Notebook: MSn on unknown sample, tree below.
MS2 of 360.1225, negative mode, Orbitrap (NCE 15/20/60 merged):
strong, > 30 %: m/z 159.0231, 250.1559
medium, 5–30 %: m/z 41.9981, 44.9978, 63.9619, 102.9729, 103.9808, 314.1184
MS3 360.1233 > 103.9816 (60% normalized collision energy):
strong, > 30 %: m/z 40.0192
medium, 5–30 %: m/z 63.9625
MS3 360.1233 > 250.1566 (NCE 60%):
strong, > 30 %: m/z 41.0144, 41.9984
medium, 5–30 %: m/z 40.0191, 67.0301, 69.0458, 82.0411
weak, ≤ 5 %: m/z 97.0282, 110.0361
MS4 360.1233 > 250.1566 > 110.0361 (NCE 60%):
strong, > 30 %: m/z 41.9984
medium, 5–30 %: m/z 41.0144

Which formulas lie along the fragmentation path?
C14H22N3O6S- -(C12H20N2O4)-> C2H2NO2S-
Question: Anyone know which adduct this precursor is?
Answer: [M+HCOO]-
Question: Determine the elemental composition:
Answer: C13H21N3O4S
Question: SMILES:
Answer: CC1CCC(O)(c2nc(CS(=O)(=O)NC3CC3)no2)CC1
